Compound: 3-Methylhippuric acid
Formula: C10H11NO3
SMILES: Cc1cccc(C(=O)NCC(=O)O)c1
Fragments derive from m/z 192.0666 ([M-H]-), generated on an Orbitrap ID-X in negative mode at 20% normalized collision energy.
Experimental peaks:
medium, 5-30% at m/z 91.0549 146.0608.
large, above 30% of base peak at m/z 148.0764 192.0663.
